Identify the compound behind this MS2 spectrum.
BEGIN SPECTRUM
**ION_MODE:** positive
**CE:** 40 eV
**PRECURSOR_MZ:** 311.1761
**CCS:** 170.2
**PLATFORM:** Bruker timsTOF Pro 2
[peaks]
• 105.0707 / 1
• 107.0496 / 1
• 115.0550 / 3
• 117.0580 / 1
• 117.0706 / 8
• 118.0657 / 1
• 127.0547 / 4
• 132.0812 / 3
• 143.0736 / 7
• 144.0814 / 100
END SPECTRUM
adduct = [M+H]+
formula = C19H22N2O2
smiles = OC(CNCCc1c[nH]c2ccccc12)COc1ccccc1
name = 1-{[2-(1H-indol-3-yl)ethyl]amino}-3-phenoxypropan-2-ol
